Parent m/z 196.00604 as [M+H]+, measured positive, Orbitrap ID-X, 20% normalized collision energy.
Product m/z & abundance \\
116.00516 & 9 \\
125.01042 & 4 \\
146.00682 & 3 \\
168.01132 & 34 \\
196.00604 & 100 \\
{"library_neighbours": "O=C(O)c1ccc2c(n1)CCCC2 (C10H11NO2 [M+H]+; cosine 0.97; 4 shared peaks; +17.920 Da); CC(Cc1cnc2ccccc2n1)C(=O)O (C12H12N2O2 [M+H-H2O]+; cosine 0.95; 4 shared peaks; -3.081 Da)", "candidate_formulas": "C6H7F2NS2 (-0.2 ppm), C8H5NO3S (-1.3 ppm), C5H3F2NO5 (+4.3 ppm)", "formula": "C8H5NO3S", "precursor_ion": "C8H6NO3S+", "fragments": "168.01132 C7H6NO2S+", "groups": "carboxylic acid, pyridine, thiophene", "smiles": "O=C(O)c1cc2ccsc2c(=O)[nH]1"}
